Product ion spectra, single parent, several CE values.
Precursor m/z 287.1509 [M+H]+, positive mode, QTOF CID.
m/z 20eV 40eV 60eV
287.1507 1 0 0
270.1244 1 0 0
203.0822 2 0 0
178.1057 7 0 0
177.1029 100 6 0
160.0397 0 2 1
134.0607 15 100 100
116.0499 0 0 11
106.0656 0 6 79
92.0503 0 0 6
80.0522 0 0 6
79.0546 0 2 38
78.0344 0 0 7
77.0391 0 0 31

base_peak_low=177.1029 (C10H13N2O+); base_peak_high=134.0607 (C8H8NO+)
1. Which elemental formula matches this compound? C15H18N4O2
2. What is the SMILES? C1CC1c1nnc(CN(C)Cc2cccc(C(N)=O)c2)o1
